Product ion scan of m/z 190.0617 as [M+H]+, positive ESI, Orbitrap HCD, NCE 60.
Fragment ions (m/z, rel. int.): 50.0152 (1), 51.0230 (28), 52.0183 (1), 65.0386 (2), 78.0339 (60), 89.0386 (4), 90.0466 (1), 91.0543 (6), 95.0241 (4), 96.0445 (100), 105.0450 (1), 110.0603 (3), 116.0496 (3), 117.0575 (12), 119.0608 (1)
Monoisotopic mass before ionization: 189.0538. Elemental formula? C9H7N3O2. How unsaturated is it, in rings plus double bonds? 8. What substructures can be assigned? carboxylic acid; pyridine; pyrazole. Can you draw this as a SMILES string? c1ccc(-n2cc(C(=O)O)cn2)nc1.
